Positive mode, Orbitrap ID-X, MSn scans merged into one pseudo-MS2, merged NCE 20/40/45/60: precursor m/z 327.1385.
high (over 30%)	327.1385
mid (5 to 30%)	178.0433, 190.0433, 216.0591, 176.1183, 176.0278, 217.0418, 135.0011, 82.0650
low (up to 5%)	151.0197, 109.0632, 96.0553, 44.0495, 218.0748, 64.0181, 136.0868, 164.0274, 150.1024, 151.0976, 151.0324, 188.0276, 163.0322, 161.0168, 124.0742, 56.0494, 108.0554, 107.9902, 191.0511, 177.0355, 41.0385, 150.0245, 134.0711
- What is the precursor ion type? [M+H]+
- Neutral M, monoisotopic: 326.1314
- Which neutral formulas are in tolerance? C16H18N6S (-0.4 ppm), C10H17F3N6O3 (-0.6 ppm), C14H20FN4O2P (+1.3 ppm), C20H19FO3 (-1.8 ppm), C15H28ClFS2 (+2.2 ppm); 29 CHNOPSFCl formulas within 5 ppm
- Formula: C16H18N6S
- List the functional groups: piperidine, thiophene, pyrimidine
- Tentative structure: c12ncnc(N3CCC(c4nncn4C4CC4)CC3)c1ccs2
